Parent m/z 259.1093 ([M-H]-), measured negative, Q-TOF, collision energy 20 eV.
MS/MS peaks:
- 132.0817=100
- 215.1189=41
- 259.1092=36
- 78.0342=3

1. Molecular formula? C14H16N2O3
2. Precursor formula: C14H15N2O3-
3. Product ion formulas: 215.1189 C13H15N2O-; 132.0817 C9H10N-; 78.0342 C5H4N-
4. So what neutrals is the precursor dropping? CO2 (carbon dioxide) to 215.1189
5. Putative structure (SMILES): O=C(O)C1CCC(=O)N(C2CC2)C1c1ccncc1
